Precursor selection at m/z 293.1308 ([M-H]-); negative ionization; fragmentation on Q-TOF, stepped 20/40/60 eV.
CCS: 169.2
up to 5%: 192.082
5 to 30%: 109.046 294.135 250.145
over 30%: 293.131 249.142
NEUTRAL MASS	294.1380
CANDIDATE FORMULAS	C15H19FN2O3 (+0.4 ppm), C11H18N8S (+1.9 ppm), C11H15FN8O (+9.5 ppm); 26 CHNOPSFCl formulas within 10 ppm
FORMULA	C15H19FN2O3
NEUTRAL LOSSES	CO2 (carbon dioxide) to 249.142
GROUPS	carboxylic acid; amide; tertiary amine; benzene ring; aryl fluoride
SMILES	c1(C)cc(C(=O)N2CCCN(CC(=O)O)CC2)ccc1F
